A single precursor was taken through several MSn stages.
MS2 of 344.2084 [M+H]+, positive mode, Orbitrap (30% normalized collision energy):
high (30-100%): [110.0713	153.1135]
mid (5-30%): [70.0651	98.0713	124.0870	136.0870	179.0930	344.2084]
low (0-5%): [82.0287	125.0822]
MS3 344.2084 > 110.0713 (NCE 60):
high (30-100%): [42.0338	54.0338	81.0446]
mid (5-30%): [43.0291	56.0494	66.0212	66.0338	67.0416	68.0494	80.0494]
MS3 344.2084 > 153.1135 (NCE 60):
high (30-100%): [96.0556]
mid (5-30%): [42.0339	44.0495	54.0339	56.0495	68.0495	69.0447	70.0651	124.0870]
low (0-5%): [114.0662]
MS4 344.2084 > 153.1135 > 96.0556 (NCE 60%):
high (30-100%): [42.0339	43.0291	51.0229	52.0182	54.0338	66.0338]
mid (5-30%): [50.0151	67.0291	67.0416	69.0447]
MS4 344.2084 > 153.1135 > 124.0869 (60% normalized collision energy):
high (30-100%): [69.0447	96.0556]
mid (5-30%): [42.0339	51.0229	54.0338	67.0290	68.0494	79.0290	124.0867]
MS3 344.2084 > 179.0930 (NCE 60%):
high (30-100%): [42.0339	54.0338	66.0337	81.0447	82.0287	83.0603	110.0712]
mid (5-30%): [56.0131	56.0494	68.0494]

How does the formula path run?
C18H26N5O2+ -(C13H18N2O2)-> C5H8N3+
C18H26N5O2+ -(C11H13NO2)-> C7H13N4+ -(C3H7N)-> C4H6N3+
C18H26N5O2+ -(C11H13NO2)-> C7H13N4+ -(CH3N)-> C6H10N3+
C18H26N5O2+ -(C10H15NO)-> C8H11N4O+
- What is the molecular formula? C18H25N5O2
- Assigned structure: CCC(C)Oc1ccc(NC(=O)N2CCCn3nc(N)cc3C2)cc1
